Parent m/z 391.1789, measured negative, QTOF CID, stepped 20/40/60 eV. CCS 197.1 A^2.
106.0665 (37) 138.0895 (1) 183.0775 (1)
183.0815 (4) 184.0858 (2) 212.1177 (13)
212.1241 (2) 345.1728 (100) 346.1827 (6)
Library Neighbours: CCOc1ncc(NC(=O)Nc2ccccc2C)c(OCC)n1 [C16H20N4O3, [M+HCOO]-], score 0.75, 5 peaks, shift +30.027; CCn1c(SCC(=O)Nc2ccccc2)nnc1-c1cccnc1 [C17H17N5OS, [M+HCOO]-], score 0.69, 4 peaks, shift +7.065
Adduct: [M+HCOO]-
Candidate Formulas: C21H22N4O (+3.9 ppm), C16H28FN2O3P (-4.2 ppm), C17H27FO6 (+4.4 ppm), C12H25F3N4O4 (-6.0 ppm); 42 CHNOPSFCl formulas within 10 ppm
Formula: C21H22N4O
Precursor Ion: C22H23N4O3-
Fragments: 346.1827 C21H22N4O-; 345.1728 C21H21N4O-; 212.1177 C13H14N3-; 106.0665 C7H8N-
Smiles: C1CCn2cc(-c3cccc(NC(=O)c4cc[nH]c4C4CC4)c3)nc2C1
Name: 2-cyclopropyl-N-(3-{5H,6H,7H,8H-imidazo[1,2-a]pyridin-2-yl}phenyl)-1H-pyrrole-3-carboxamide
